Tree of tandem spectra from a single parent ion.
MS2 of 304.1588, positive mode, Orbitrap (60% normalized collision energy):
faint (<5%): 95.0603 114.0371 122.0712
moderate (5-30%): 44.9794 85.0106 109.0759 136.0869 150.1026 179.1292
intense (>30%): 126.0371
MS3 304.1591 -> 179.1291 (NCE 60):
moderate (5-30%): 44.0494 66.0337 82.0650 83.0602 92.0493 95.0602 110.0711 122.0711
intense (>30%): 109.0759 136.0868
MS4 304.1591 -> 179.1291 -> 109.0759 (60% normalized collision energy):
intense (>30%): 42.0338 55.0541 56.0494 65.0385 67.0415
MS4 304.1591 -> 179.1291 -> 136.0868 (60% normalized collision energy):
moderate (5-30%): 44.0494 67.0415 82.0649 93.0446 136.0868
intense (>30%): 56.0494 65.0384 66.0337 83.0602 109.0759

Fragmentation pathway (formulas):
C15H22N5S+ -(C6H7NS)-> C9H15N4+ -(C2H5N)-> C7H10N3+
adduct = [M+H]+
formula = C15H21N5S
smiles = C(c1sc(C)nc1C)N1CCN(c2ncncc2C)CC1
